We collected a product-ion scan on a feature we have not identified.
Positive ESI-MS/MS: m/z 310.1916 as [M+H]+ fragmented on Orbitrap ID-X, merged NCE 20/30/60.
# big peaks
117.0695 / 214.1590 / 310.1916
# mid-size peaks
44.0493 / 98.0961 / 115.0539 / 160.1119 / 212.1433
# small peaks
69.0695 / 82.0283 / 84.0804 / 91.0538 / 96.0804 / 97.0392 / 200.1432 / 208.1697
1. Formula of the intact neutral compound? C19H23N3O
2. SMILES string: c1cnc(OCC2CCCN(C3Cc4ccccc4C3)C2)nc1
